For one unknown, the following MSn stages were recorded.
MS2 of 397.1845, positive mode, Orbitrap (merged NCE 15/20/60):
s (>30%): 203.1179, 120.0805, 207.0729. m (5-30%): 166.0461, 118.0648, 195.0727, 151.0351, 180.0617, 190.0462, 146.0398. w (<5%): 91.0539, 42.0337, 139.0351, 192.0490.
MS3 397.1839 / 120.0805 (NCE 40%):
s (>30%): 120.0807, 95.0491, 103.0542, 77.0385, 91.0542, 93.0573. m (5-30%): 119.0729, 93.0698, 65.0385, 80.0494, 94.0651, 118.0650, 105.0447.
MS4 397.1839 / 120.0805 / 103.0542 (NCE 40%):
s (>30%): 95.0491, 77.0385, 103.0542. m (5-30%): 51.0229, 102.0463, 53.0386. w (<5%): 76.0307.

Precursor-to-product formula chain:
C22H23F2N4O+, minus C14H13F2N3O gives C8H10N+, minus H3N gives C8H7+
1. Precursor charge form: [M+H]+
2. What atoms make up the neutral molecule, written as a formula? C22H22F2N4O
3. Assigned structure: c1c(CN2CCCC2=O)cccc1NCc1cn(C)nc1-c1cc(F)ccc1F
4. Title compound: 1-{[3-({[3-(2,5-difluorophenyl)-1-methyl-1H-pyrazol-4-yl]methyl}amino)phenyl]methyl}pyrrolidin-2-one
